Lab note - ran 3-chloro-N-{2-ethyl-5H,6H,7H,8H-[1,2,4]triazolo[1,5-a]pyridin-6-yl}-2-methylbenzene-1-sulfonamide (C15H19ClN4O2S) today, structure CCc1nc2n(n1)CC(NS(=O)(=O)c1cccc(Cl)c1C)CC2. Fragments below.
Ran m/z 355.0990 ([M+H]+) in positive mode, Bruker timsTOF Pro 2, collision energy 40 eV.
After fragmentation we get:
78.0343 2
95.0610 4 C5H7N2+
96.0560 3 C4H6N3+
110.0723 3 C5H8N3+
111.0798 100
124.0879 88 C6H10N3+
125.0160 37
126.1037 3 C6H12N3+
136.0876 6 C7H10N3+
137.0828 10 C6H9N4+
137.0952 6
138.1036 37 C7H12N3+
148.0878 8 C8H10N3+
150.1035 73 C8H12N3+
151.1016 15
165.1145 11
166.1220 22
188.9779 7 C7H6ClO2S+
355.1003 80 C15H20ClN4O2S+
